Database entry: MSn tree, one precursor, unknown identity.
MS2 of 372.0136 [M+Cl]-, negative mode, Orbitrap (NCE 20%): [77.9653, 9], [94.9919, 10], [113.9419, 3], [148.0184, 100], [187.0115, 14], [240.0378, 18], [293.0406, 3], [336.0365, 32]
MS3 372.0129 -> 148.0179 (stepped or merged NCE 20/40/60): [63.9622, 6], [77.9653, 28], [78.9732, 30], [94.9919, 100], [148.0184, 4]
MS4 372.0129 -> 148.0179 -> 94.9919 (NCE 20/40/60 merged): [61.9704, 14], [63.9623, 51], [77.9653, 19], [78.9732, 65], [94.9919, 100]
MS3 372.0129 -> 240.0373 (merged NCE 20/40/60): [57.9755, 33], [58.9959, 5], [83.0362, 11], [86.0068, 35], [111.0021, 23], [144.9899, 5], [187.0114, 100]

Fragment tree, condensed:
C8H15ClN7O2S3- -(C5H9ClN4S2)-> C3H6N3O2S- -(C3H3N)-> H3N2O2S-
C8H15ClN7O2S3- -(ClH5N2O2S)-> C8H10N5S2-
Which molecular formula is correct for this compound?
C8H15N7O2S3
Superclass/class:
Azoles / Thiazoles
Proposed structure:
NC(N)=Nc1nc(CSCCC(N)=NS(N)(=O)=O)cs1
What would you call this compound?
famotidine
